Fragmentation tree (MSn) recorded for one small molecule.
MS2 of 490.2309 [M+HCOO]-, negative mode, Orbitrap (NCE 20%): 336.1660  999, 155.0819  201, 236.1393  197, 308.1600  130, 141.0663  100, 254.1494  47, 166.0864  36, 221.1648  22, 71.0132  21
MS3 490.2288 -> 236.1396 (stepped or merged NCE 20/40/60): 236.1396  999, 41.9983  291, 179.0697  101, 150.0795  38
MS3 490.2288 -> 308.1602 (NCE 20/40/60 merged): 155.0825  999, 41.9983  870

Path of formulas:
C23H32N5O7- -(C11H14N2O5)-> C12H18N3O2-
C23H32N5O7- -(C8H10N2O3)-> C15H22N3O4-
1. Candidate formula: C22H31N5O5
2. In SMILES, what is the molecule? C(NC(=O)C(CC(C)C)NC(=O)OCc1ccccc1)(C(=O)NCC(=O)C=[N+]=[N-])C(C)C
3. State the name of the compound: Z-Lvg-chn2
